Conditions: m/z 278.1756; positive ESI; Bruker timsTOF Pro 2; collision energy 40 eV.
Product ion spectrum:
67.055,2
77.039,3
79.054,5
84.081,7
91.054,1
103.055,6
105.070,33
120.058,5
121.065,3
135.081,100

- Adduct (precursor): [M+H]+
- Computed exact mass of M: 277.1678
- What's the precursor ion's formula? C16H24NO3+
- Which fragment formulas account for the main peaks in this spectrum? 135.081 C9H11O+; 120.058 C8H8O+; 105.070 C8H9+; 103.055 C8H7+; 84.081 C5H10N+; 79.054 C6H7+; 77.039 C6H5+
- The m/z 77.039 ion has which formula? C6H5+
- Neutral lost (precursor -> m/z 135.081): C7H13NO2
- Fingerprint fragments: 77.039 = phenyl
- Formula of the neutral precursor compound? C16H23NO3
- double_bond_equivalents: 6
- Functional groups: amide, alcohol, methoxy, benzene ring
- What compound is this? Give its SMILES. COc1ccccc1C(C)CC(=O)NC1CC(C)(O)C1
